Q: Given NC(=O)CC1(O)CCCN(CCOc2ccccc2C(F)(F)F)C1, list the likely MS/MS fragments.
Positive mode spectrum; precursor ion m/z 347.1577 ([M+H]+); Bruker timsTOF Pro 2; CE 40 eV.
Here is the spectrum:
80.049 7 C5H6N+
81.057 6 C5H7N+
95.073 10 C6H9N+
96.081 8 C6H10N+
108.081 8 C7H10N+
110.097 6 C7H12N+
122.097 8 C8H12N+
123.105 18 C8H13N+
124.076 5 C7H10NO+
198.073 18
284.126 100 C15H17F3NO+
329.147 10 C16H20F3N2O2+
